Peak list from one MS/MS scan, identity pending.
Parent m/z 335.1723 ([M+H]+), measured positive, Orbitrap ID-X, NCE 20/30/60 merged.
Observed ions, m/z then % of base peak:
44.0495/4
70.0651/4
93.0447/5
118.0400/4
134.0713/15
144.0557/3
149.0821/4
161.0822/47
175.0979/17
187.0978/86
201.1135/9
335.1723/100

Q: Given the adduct [M+H]+, what is the neutral mass? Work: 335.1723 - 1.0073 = 334.1650 Da.
Within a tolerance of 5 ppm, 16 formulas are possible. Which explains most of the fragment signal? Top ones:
C9H19F5N8 -0.8 ppm, 52%
C17H18N8 -1.3 ppm, 100%
C16H22N4O4 +2.7 ppm, 100%
C14H19FN8O -4.7 ppm, 100%
Rather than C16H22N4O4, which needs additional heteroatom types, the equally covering C17H18N8 is selected (-1.3 ppm, RDBE 13).
Here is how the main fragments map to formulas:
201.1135 C11H13N4+, loss of C6H6N4
187.0978 C10H11N4+, loss of C7H8N4
175.0979 C9H11N4+, loss of C8H8N4
161.0822 C8H9N4+, loss of C9H10N4
134.0713 C7H8N3+, loss of C10H11N5
Bond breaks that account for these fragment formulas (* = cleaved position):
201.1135 *CCN(CC*)c1cc(C)nc2ccnn12
134.0713 *c1cc(C)nc2ccnn12
Best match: 1-{5-methylpyrazolo[1,5-a]pyrimidin-7-yl}-4-{5H-pyrrolo[3,2-d]pyrimidin-4-yl}piperazine (C17H18N8), SMILES Cc1cc(N2CCN(c3ncnc4cc[nH]c34)CC2)n2nccc2n1
